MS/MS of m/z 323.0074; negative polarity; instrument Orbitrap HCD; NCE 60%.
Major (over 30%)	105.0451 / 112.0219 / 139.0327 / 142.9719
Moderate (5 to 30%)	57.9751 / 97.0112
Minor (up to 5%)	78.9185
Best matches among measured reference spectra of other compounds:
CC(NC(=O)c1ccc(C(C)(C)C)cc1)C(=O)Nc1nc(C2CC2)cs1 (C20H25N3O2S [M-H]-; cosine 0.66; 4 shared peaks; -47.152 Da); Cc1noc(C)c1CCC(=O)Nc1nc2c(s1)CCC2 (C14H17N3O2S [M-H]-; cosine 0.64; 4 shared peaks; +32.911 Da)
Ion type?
[M-H]-
Q: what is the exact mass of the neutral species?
324.0158
Molecular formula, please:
C14H13ClN2OS2
MS2 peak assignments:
142.9719 C6H4ClS-; 112.0219 C5H6NS-; 57.9751 CNS-
Which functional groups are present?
amide, thioether, benzene ring, thiazole, aryl chloride
Connectivity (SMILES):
O=C(CSc1ccc(Cl)cc1)Nc1nc2c(s1)CCC2
